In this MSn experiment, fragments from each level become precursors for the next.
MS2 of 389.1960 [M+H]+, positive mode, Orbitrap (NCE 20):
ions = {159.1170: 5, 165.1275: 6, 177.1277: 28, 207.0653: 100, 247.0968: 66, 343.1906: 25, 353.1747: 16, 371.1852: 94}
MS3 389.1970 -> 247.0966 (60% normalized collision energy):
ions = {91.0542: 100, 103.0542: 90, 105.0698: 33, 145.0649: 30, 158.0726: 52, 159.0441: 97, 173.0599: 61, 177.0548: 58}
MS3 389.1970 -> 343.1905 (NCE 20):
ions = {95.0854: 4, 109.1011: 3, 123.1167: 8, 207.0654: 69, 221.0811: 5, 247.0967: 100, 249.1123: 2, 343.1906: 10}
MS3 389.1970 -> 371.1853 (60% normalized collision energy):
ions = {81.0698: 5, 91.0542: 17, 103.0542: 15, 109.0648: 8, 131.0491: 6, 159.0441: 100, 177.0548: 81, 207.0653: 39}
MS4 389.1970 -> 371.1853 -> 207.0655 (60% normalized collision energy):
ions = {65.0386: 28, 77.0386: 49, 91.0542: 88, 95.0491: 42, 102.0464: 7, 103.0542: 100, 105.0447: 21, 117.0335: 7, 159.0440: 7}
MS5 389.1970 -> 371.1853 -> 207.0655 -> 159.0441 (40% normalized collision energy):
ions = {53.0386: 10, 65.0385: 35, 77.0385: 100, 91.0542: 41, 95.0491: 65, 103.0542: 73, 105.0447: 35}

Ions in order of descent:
C22H29O6+ -(C8H14O2)-> C14H15O4+
C22H29O6+ -(CH2O2)-> C21H27O4+
C22H29O6+ -(H2O)-> C22H27O5+ -(C11H16O)-> C11H11O4+ -(CH4O2)-> C10H7O2+
formula: C22H28O6
class: Prenol lipids / Terpene lactones
smiles: O(C)c1c(C)c2c(c(O)c1CC=C(C)CCC=C(C)CCC(=O)O)C(=O)OC2
name: Mycophenolic acid IV
